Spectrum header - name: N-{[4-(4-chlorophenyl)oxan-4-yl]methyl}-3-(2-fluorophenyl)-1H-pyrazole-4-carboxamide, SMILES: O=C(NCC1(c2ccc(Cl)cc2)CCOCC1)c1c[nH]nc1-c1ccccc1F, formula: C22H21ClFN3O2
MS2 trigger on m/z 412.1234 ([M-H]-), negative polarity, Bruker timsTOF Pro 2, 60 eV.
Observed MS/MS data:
[112.031]=5
[114.035]=5 C8H4N-
[132.038]=6
[133.045]=8
[139.030]=3 C9H3N2-
[140.026]=18
[140.038]=7
[141.046]=20 C9H5N2-
[160.034]=8
[161.052]=100 C9H6FN2-
[168.033]=33
[168.056]=12 C10H6N3-
[196.052]=92 C11H6N3O-
[197.059]=24 C13H9O2-
[216.057]=4
